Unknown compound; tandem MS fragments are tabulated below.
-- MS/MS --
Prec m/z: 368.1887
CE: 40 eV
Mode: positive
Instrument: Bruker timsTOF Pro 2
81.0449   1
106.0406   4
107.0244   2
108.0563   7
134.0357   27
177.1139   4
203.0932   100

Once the [M+H]+ adduct is accounted for, M = 368.1887 - 1.0073 = 367.1814 Da.
My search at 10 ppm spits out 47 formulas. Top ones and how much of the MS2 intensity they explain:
C17H23F2N5O2 -1.5 ppm, 100%
C20H22FN5O +1.6 ppm, 100%
C18H27FN3O2P -2.9 ppm, 100%
C15H22F5N5 +5.1 ppm, 100%
C15H25N7O2S +6.5 ppm, 100%
Fragment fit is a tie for C20H22FN5O and C15H22F5N5. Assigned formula C20H22FN5O (+1.6 ppm, RDBE 12).
Main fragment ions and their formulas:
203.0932 C10H11N4O+, loss of C10H12FN
177.1139 C9H13N4+, loss of C11H10FNO
Portions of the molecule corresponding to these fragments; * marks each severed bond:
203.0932 *C(=O)Nc1ccc2nnc(C(C)C)n2c1
177.1139 *Nc1ccc2nnc(C(C)C)n2c1
Matched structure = 1-[3-(propan-2-yl)-[1,2,4]triazolo[4,3-a]pyridin-6-yl]-3-[(1r,3r)-3-(3-fluorophenyl)cyclobutyl]urea, C20H22FN5O, CC(C)c1nnc2ccc(NC(=O)NC3CC(c4cccc(F)c4)C3)cn12
Configuration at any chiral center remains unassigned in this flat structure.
